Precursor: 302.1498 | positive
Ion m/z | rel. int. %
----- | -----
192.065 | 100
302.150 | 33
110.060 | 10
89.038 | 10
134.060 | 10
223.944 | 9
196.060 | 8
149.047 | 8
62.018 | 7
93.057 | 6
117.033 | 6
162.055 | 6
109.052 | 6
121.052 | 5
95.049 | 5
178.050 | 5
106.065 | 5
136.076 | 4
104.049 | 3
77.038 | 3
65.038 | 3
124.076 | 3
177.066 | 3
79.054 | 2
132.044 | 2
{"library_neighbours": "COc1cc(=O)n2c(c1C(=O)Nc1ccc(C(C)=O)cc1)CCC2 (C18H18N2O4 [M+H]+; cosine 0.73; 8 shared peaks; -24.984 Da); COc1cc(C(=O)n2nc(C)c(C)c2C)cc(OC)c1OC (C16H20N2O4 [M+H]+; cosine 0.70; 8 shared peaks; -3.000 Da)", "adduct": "[M+H]+", "neutral_mass": "301.1426", "formula": "C16H19N3O3", "smiles": "COc1cc(=O)n2c(c1C(=O)NCCn1cccc1)CCC2", "instrument": "Orbitrap ID-X, MSn scans merged into one pseudo-MS2", "collision_energy": "NCE 15/20/30/40/60 merged"}
